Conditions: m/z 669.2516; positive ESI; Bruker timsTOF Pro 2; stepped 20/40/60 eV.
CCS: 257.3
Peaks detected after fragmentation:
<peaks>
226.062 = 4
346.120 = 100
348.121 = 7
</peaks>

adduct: [2M+Na]+
neutral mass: 323.1304
formula: C15H21N3O3S
precursor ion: C30H42N6NaO6S2+
smiles: CC(C)Cn1cnc(S(=O)(=O)NC(CO)c2ccccc2)c1
